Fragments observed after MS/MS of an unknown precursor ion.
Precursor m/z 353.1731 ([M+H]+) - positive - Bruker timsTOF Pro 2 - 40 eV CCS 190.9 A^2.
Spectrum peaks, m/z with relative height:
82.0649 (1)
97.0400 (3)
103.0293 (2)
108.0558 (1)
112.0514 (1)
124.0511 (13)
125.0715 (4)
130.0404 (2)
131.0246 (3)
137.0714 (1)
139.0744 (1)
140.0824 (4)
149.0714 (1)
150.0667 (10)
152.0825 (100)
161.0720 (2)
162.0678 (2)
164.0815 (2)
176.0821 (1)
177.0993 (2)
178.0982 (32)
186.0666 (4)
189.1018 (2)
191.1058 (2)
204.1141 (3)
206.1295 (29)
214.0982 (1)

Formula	C18H20N6O2
Smiles	CCn1ccnc(N2CCC(NC(=O)c3ccc(C#N)cn3)CC2)c1=O
Name	5-cyano-N-[1-(4-ethyl-3-oxo-3,4-dihydropyrazin-2-yl)piperidin-4-yl]pyridine-2-carboxamide
